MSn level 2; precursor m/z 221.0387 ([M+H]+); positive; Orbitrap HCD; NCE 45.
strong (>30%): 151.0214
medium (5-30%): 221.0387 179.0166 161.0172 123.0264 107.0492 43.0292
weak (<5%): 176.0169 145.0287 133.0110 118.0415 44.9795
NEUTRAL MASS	220.0306
FORMULA	C10H8N2O2S
FRAGMENTS	179.0166 C9H7O2S+, 161.0172 C8H5N2S+, 151.0214 C8H7OS+, 123.0264 C7H7S+, 43.0292 CH3N2+
SMILES	NC1=NC(=O)C(=Cc2ccc(O)cc2)S1
